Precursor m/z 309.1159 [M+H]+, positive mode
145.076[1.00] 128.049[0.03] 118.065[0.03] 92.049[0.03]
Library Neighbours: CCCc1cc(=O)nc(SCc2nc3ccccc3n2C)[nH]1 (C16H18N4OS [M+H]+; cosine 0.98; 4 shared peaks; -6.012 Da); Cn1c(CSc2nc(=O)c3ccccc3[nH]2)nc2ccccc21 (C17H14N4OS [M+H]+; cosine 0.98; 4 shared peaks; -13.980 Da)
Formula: C17H16N4S
Precursor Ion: C17H17N4S+
Fragments: 145.076 C9H9N2+
Smiles: c1ccc2c(c1)nc(SCc1nc3ccccc3n1C)n2C
Instrument: Orbitrap ID-X
Collision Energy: 60% (normalized)
